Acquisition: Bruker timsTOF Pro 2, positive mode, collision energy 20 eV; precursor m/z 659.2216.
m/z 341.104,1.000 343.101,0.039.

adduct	[2M+Na]+
formula	C15H18N4O2S
fragments	341.104 C15H18N4NaO2S+
